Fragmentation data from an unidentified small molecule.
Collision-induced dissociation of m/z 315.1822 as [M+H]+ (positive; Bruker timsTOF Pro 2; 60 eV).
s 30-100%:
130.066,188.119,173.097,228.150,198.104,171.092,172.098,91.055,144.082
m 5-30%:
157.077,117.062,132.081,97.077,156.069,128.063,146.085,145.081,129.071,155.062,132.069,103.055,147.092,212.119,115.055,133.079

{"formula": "C17H22N4O2", "groups": "amide; benzene ring; pyrazole", "smiles": "CC(=O)NC(C)(C)C(=O)Nc1cc(-c2ccccc2C)nn1C"}
